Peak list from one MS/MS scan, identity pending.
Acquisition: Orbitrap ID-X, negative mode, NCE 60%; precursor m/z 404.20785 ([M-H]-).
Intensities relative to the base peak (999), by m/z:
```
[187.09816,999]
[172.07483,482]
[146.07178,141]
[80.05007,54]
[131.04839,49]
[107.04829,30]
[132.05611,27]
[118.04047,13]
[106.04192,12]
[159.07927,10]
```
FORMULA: C23H27N5O2
SMILES: c1cc(NC(=O)N2CCCC2Cc2cccc(OC)c2)cnc1-n1nc(C)cc1C
